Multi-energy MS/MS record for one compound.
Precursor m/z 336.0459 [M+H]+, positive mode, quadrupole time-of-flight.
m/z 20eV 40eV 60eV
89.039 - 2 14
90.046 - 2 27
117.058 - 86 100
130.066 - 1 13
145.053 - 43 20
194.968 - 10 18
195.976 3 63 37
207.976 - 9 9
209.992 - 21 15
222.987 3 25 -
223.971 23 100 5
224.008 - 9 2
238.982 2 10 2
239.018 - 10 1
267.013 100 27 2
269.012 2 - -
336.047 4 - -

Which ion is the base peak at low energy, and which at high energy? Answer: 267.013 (C11H12BrN2O+) and 117.058 (C8H7N+), respectively.
formula: C13H14BrN5O
smiles: O=C(NCCn1ccnn1)c1cc(Br)cnc1C1CC1
